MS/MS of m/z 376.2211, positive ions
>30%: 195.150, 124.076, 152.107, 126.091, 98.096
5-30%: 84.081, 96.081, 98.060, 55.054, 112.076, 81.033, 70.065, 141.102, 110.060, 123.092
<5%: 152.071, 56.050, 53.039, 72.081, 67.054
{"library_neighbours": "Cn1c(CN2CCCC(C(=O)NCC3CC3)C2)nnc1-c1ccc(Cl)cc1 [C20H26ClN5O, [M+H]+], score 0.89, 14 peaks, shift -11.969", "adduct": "[M+H]+", "formula": "C18H28F3N3O2", "fragments": "195.150 C11H19N2O+; 152.107 C9H14NO+; 124.076 C7H10NO+", "diagnostic_ions": "84.081 = tetrahydropyridinium (piperidine type)", "smiles": "O=C(NCC1CC1)C1CCCN(CC(=O)N2CCCC(C(F)(F)F)C2)C1", "instrument": "Orbitrap ID-X", "collision_energy": "NCE 60%"}
